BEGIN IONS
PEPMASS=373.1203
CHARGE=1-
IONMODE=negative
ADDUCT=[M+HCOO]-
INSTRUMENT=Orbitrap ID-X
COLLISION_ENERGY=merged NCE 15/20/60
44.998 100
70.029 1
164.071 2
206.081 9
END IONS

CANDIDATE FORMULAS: C11H25N2O5PS (-0.3 ppm), C18H17FN2O3 (-0.7 ppm), C10H19ClF2N6O2 (-1.6 ppm), C19H21O3P (-2.2 ppm), C14H26Cl2O4 (+3.9 ppm); 31 CHNOPSFCl formulas within 5 ppm
FORMULA: C18H17FN2O3
GROUPS: amide, benzene ring, furan, aryl fluoride
SMILES: Cc1ccc(CNC(=O)CCc2conc2-c2ccc(F)cc2)o1
NAME: 3-[3-(4-FLUOROPHENYL)-1,2-OXAZOL-4-YL]-N-[(5-METHYLFURAN-2-YL)METHYL]PROPANAMIDE
